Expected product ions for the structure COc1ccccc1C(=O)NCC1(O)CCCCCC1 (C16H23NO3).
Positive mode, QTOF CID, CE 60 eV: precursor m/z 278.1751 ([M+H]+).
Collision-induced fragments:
Abundant, over 30%: m/z 77.039 [C6H5+]; 92.026 [C6H4O+]; 135.044 [C8H7O2+]
Less abundant, 5 to 30%: m/z 67.056 [C5H7+]; 105.033 [C7H5O+]
Low abundance, up to 5%: m/z 120.020 [C7H4O2+]; 136.052 [C8H8O2+]
